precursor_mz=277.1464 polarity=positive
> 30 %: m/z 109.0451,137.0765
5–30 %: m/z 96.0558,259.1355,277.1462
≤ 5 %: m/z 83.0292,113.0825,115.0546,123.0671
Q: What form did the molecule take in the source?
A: [M+H]+
Q: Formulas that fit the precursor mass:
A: C6H19ClF2N8 (+0.7 ppm), C14H17FN4O (+1.8 ppm), C17H16N4 (+5.9 ppm); 16 CHNOPSFCl formulas within 10 ppm
Q: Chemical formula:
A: C14H17FN4O
Q: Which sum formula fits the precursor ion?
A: C14H18FN4O+
Q: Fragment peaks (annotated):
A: 259.1355 C14H16FN4+, 137.0765 C9H10F+, 113.0825 C4H9N4+, 109.0451 C7H6F+, 96.0558 C4H6N3+
Q: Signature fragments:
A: 109.0451 = fluorobenzyl
Q: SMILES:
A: Cc1nc(CNC(=O)C(C)(C)c2ccccc2F)n[nH]1
Q: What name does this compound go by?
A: 2-(2-fluorophenyl)-2-methyl-N-[(5-methyl-1H-1,2,4-triazol-3-yl)methyl]propanamide
Q: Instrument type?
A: Bruker timsTOF Pro 2
Q: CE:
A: 20/40/60 eV combined
Q: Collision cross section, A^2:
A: 164.4
